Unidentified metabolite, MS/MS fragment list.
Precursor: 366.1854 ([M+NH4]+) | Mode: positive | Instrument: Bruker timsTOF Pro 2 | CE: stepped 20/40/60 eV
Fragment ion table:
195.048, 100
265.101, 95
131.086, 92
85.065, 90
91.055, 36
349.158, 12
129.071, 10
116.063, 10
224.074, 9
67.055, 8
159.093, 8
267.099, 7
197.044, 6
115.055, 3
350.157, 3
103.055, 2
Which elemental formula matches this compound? C18H24N2O3S
Moieties: nitrile, sulfonamide, benzene ring
Enter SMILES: N#CCCN(C1CCOCC1)S(=O)(=O)c1ccc2c(c1)CCCC2
